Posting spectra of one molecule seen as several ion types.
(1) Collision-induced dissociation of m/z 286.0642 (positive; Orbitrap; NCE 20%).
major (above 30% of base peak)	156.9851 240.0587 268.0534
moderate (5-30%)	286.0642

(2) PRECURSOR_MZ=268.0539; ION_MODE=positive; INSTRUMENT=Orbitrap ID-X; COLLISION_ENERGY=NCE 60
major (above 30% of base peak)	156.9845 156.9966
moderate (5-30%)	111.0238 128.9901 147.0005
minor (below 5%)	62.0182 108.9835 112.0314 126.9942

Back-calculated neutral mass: 285.0569 from 286.0642 as [M+H]+, 285.0572 from 268.0539 as [M+H-H2O]+.
1. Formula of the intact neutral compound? C13H13ClFNO3
2. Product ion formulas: from the [M+H]+ precursor, 268.0534 C13H12ClFNO2+, 240.0587 C12H12ClFNO+, 156.9851 C7H3ClFO+
3. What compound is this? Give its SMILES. O=C(O)C1CCCN(C(=O)c2cc(Cl)ccc2F)C1
